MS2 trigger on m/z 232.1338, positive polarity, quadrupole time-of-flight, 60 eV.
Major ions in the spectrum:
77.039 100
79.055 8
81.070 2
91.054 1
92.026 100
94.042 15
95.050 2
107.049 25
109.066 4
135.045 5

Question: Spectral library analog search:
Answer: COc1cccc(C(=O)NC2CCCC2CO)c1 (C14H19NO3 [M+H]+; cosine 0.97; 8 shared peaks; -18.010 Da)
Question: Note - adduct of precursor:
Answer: [M+H-CH3OH]+
Question: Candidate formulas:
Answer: C12H22FNO4 (-2.1 ppm), C15H21NO3 (+2.3 ppm), C13H23F2NS (+3.1 ppm), C13H18FN5 (-7.2 ppm); 8 CHNOPSFCl formulas within 10 ppm
Question: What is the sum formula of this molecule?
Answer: C15H21NO3
Question: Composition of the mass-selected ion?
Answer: C14H18NO2+
Question: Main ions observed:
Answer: 107.049 C7H7O+, 92.026 C6H4O+, 77.039 C6H5+
Question: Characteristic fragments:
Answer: 135.045 = methylenedioxybenzyl or methoxybenzoyl; 77.039 = phenyl
Question: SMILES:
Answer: COc1cccc(C(=O)NCCC2(OC)CCC2)c1
